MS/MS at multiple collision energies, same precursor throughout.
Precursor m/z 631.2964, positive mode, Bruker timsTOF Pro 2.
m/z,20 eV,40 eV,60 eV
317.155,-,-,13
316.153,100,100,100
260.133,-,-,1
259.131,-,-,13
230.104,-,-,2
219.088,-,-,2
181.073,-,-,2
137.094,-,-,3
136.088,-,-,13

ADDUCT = [2M+H]+
FRAGMENTS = 316.153 C14H18N7O2+; 259.131 C12H15N6O+; 136.088 C7H10N3+
FORMULA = C14H17N7O2
SMILES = Cc1nnc2n1CC(Nc1c(C#N)c(=O)n(C)c(=O)n1C)CC2
